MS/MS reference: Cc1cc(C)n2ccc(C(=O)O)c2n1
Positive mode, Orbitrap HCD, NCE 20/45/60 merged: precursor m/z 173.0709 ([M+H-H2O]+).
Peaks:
strong (>30%): 173.071 [C10H9N2O+]
medium (5-30%): 77.038 90.034 91.054 95.049 104.049 105.044 117.057 118.065 145.076 [C9H9N2+]
weak (<5%): 64.018 117.045 [C7H5N2+]
